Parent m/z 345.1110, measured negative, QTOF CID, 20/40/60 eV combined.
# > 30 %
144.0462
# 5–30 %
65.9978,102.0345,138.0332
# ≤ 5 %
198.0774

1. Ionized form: [M-H]-
2. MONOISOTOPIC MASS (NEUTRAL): 346.1178
3. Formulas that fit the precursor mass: C18H14N6O2 (+1.3 ppm), C13H24ClFO7 (-3.4 ppm), C13H20FN4O4P (-6.8 ppm); 88 CHNOPSFCl formulas within 10 ppm
4. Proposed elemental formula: C18H14N6O2
5. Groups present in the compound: amide; benzene ring
6. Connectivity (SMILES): Cn1nnnc1-c1cccc(NC(=O)c2cc(-c3ccccc3)on2)c1
